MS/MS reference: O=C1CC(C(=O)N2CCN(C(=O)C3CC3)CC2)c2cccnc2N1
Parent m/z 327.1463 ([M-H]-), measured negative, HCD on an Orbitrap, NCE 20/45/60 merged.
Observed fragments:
<x>327.1457 84.0455 173.0717 145.0408 153.1032 147.0562 129.0460 41.9984 117.0460 158.0488 98.0613 119.0617 163.0514 133.0405</x>
<I>100 58 51 29 26 26 12 10 8 8 5 4 4 4</I>
<label>"C17H19N4O3-" "C4H6NO-" "C10H9N2O-" "C8H5N2O-" "C8H13N2O-" "C8H7N2O-" "C8H5N2-" "CNO-" "C7H5N2-" "C9H6N2O-" "C5H8NO-" "C7H7N2-" "C8H7N2O2-" "C7H5N2O-"</label>
